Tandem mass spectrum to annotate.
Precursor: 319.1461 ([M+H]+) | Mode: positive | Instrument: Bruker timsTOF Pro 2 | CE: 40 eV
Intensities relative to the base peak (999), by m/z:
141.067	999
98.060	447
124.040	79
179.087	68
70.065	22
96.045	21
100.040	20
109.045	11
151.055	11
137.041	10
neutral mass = 318.1380
precursor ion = C17H20FN2O3+
fragments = 179.087 C11H12FO+; 124.040 C6H6NO2+; 98.060 C5H8NO+
formula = C17H19FN2O3
groups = amide; benzene ring; aryl fluoride
smiles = Cc1nc(C)c(C(=O)NC2CC(C)(C)Oc3cc(F)ccc32)o1
